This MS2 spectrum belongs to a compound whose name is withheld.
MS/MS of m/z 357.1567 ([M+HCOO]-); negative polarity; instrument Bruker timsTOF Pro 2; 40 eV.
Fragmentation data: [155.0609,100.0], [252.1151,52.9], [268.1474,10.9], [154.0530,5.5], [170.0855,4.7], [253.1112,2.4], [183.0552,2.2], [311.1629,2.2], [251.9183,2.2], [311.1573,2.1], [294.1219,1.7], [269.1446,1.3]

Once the [M+HCOO]- adduct is accounted for, M = 357.1567 - 44.9982 = 312.1585 Da.
Mass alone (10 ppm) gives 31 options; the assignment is C17H20N4O2, error -0.4 ppm, RDBE 10.
Major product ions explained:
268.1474 C16H18N3O-, loss of C2H3NO3
252.1151 C15H14N3O-, loss of C3H7NO3
170.0855 C11H10N2-, loss of C7H11N2O4
155.0609 C10H7N2-, loss of C8H14N2O4
Substructures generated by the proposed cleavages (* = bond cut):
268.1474 *CC1(O)CCCN(Cc2cn3ccccc3c2C#N)C1
252.1151 *C1(O)CCCN(Cc2cn3ccccc3c2C#N)C1
155.0609 *Cc1cn2ccccc2c1C#N
Verdict: N#Cc1c(CN2CCCC(O)(CC(N)=O)C2)cn2ccccc12 (formula C17H20N4O2).
